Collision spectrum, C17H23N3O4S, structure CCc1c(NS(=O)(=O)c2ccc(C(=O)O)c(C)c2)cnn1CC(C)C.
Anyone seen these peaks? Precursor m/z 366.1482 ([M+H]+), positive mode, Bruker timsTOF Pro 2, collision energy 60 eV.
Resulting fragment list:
strong (>30%): 109.0640 124.0878
medium (5-30%): 96.0564 110.0710 111.0799 135.0448
weak (<5%): 80.0506 82.0533 83.0612 84.0688 97.0762 107.0506 118.0418 125.1075
